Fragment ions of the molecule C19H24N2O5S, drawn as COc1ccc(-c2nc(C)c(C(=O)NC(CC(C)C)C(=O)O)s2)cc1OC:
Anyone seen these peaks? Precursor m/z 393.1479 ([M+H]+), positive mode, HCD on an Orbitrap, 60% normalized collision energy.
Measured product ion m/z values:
[70.9946, 3]; [98.9894, 2]; [164.0705, 14]; [181.0317, 100]; [192.0479, 3] = C10H10NOS+; [220.0427, 11] = C11H10NO2S+; [221.0510, 3] = C11H11NO2S+; [234.0589, 5] = C12H12NO2S+; [236.0746, 3] = C12H14NO2S+; [246.0222, 3] = C12H8NO3S+; [262.0534, 16] = C13H12NO3S+; [331.1121, 4] = C17H19N2O3S+; [347.1436, 2] = C18H23N2O3S+
